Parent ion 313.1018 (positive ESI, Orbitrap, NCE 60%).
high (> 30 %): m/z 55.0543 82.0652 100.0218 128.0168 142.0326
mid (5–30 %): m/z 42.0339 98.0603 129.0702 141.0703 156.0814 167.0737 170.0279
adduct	[M+H]+
formula	C17H16N2O2S
smiles	Cc1nc(SCC(=O)Nc2cccc3ccccc23)oc1C
